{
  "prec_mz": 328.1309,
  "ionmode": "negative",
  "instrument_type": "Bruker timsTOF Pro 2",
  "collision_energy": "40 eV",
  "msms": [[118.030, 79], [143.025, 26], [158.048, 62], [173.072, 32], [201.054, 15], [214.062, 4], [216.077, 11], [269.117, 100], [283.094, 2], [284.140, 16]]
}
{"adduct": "[M-H]-", "neutral_mass": "329.1376", "precursor_ion": "C17H18N3O4-", "fragments": "284.140 C16H18N3O2-; 216.077 C11H10N3O2-; 173.072 C10H9N2O-; 158.048 C9H6N2O-; 118.030 C7H4NO-", "formula": "C17H19N3O4", "groups": "carboxylic acid; amide; methoxy; benzene ring; pyrrolidine; pyrazole", "smiles": "COc1ccc(-c2cc(C(=O)N3CCC(C)(C(=O)O)C3)[nH]n2)cc1"}
